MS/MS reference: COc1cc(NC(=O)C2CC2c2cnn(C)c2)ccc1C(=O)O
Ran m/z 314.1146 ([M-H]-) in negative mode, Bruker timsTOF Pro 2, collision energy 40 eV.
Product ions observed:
>30%: 107.0380 [C6H5NO-],122.0605 [C7H8NO-],134.0247 [C7H4NO2-] | 5-30%: 132.0319,160.0398 [C9H6NO2-],178.0138 [C8H4NO4-],254.0939 [C14H12N3O2-],270.1250 [C15H16N3O2-]
